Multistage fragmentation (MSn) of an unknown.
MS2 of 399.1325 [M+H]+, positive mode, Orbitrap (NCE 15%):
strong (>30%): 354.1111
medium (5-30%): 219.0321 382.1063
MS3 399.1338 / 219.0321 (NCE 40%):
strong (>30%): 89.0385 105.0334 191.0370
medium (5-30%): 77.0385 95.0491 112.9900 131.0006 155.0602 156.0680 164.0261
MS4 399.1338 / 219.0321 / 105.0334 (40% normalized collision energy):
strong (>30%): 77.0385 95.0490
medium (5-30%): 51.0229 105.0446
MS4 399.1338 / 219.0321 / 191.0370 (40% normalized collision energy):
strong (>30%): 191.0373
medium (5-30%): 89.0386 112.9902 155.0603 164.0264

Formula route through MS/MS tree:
C19H20ClN6O2+, minus C8H12N4O gives C11H8ClN2O+, minus C4H3ClN2 gives C7H5O+
C19H20ClN6O2+, minus C8H12N4O gives C11H8ClN2O+, minus CO gives C10H8ClN2+
1. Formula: C19H19ClN6O2
2. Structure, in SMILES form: c1c(Cl)cnn1Cc1ccc(C(=O)N2CCc3c(cnn3C)C2C(N)=O)cc1
